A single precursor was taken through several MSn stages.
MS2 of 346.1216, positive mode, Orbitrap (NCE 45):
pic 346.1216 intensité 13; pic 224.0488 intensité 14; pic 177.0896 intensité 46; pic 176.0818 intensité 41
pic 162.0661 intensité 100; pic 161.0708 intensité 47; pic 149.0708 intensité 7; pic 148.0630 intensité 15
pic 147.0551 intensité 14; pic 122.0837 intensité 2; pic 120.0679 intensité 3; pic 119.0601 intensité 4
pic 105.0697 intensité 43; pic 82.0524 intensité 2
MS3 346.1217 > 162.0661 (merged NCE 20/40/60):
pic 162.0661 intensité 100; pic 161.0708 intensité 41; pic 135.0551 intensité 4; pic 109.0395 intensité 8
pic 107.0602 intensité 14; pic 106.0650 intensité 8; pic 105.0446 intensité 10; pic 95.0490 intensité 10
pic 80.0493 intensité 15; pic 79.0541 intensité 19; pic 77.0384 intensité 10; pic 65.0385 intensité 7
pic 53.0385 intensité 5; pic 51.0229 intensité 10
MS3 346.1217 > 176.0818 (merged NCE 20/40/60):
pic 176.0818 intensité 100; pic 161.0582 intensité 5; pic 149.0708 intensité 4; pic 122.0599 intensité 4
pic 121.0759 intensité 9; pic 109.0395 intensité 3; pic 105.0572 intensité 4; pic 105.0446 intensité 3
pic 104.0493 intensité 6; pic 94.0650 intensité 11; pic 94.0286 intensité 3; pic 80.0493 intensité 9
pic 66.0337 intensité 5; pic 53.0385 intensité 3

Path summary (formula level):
C17H20N3O3S+ -(C9H12O2S)-> C8H8N3O+
C17H20N3O3S+ -(C8H10O2S)-> C9H10N3O+
Note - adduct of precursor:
[M+H]+
Composition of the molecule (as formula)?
C17H19N3O3S
Output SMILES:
Cc1cccc(CS(=O)(=O)NCc2ccc(-c3ccnn3C)o2)c1
